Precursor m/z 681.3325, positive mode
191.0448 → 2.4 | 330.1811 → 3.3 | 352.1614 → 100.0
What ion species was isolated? [2M+Na]+
Formula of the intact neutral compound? C16H22F3N3O
MS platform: Bruker timsTOF Pro 2
Collision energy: 20/40/60 eV combined
Collision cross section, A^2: 265.9
